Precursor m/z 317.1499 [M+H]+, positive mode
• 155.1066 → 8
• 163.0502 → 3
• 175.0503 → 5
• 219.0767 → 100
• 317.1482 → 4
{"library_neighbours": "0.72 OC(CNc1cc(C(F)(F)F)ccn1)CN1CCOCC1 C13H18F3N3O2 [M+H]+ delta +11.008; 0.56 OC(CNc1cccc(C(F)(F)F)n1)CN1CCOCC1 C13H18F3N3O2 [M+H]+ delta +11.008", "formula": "C17H20N2O4", "smiles": "O=c1[nH]n(CC2COC3(CCCCC3)O2)c(=O)c2ccccc12", "instrument": "Orbitrap ID-X", "collision_energy": "NCE 20%"}
